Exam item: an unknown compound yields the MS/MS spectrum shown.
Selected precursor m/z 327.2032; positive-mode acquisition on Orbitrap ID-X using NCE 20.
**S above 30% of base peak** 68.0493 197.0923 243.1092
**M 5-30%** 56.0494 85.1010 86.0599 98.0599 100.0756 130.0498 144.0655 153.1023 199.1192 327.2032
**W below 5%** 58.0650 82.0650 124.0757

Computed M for [M+H]+: 327.2032 - 1.0073 = 326.1959
12 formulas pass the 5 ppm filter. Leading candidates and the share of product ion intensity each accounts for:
C15H32ClFN2S +0.1 ppm, 25%
C15H26N4O4 +1.6 ppm, 100%
C13H28F2N4OS +2.3 ppm, 93%
C16H22N8 -2.5 ppm, 24%
C9H27N8O3P +4.8 ppm, 49%
In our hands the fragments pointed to C15H26N4O4: +1.6 ppm, RDBE 5.
Fragment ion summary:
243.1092 C9H15N4O4+, loss of C6H12
199.1192 C8H15N4O2+, loss of C7H12O2
144.0655 C6H10NO3+, loss of C9H17N3O
130.0498 C5H8NO3+, loss of C10H19N3O
100.0756 C5H10NO+, loss of C10H17N3O3; methylene-morpholinium
98.0599 C5H8NO+, loss of C10H19N3O3
86.0599 C4H8NO+, loss of C11H19N3O3
68.0493 C4H6N+, loss of C11H21N3O4
56.0494 C3H6N+, loss of C12H21N3O4
Fragmentation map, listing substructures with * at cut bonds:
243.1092 *OC(=O)N1CCOC(Cn2cc(CO)nn2)C1
199.1192 *N1CCOC(Cn2cc(CO)nn2)C1
144.0655 *CC1CN(C(=O)O*)CCO1
130.0498 *OC(=O)N1CCOC(*)C1
It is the C15H26N4O4 compound drawn as CC(C)CC(C)OC(=O)N1CCOC(Cn2cc(CO)nn2)C1.
